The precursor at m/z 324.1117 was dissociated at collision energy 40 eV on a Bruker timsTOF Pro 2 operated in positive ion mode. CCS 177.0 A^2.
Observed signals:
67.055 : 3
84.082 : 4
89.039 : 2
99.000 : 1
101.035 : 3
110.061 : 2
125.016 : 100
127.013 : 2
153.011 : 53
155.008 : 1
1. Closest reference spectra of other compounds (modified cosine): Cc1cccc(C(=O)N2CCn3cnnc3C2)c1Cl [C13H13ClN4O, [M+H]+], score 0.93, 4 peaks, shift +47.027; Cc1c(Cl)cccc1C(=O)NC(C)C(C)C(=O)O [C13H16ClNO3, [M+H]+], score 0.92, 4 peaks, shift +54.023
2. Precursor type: [M+H]+
3. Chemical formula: C15H18ClN3O3
4. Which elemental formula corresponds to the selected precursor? C15H19ClN3O3+
5. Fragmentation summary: 153.011 C8H6ClO+, 125.016 C7H6Cl+, 84.082 C5H10N+
6. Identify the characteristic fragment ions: 125.016 = chlorobenzyl
7. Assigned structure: C1C(N)CC1CNC(=O)C(=O)NC1COc2ccc(Cl)cc21
